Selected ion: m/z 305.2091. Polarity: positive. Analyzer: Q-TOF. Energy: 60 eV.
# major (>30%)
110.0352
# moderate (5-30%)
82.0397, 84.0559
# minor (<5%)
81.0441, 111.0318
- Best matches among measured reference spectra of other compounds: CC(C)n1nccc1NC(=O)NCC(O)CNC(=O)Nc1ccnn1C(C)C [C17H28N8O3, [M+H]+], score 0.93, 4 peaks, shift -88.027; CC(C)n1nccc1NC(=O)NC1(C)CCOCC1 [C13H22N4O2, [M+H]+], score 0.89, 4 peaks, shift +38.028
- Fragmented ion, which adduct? [M+H]+
- Monoisotopic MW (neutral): 304.2012
- Based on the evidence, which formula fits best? C15H24N6O
- Compound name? 1,3-bis[1-(2-methylpropyl)-1H-pyrazol-4-yl]urea
- SMILES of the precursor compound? CC(C)Cn1cc(NC(=O)Nc2cnn(CC(C)C)c2)cn1
